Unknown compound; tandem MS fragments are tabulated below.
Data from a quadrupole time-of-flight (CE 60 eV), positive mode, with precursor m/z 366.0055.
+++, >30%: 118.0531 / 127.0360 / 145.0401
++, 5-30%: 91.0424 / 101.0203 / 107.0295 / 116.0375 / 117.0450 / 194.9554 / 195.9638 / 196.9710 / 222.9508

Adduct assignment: [M+H]+. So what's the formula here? C15H10BrF2N3O. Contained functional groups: amide, benzene ring, pyridine, aryl fluoride, aryl bromide. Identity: 5-bromo-N-[(2,5-difluorophenyl)methyl]-1H-pyrrolo[2,3-b]pyridine-3-carboxamide. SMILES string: O=C(NCc1cc(F)ccc1F)c1c[nH]c2ncc(Br)cc12.
